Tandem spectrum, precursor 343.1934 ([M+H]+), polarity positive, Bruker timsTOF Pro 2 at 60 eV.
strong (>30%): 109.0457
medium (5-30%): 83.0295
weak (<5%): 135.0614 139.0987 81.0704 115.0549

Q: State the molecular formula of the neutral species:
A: C19H23FN4O
Q: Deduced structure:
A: Cc1nnc(NC(=O)C2(c3ccc(F)cc3)CCCCC2)n1C1CC1
Q: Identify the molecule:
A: N-(4-cyclopropyl-5-methyl-4H-1,2,4-triazol-3-yl)-1-(4-fluorophenyl)cyclohexane-1-carboxamide
